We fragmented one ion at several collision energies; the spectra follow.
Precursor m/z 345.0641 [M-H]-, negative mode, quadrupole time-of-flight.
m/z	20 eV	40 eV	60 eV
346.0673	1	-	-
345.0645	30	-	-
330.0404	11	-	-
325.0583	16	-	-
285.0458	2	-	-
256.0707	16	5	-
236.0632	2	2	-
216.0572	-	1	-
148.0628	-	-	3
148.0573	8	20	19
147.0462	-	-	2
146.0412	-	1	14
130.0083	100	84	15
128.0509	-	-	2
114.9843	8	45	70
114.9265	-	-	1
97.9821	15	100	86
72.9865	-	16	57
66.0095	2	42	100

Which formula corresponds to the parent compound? C13H13F3N4O2S. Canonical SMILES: COc1nnc(NC(=O)NCc2ccccc2CC(F)(F)F)s1.
